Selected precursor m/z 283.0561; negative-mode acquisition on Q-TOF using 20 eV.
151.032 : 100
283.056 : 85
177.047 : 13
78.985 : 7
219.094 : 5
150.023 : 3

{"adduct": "[M-H]-", "neutral_mass": "284.0631", "formula": "C12H13FN2O3S", "fragments": "177.047 C9H6FN2O-; 151.032 C7H4FN2O-; 78.985 CH3O2S-", "smiles": "c1cc(F)cc2oc(NC3CS(=O)(=O)CC3C)nc12", "name": "rac-(3R,4S)-3-[(6-fluoro-1,3-benzoxazol-2-yl)amino]-4-methyl-1lambda6-thiolane-1,1-dione"}
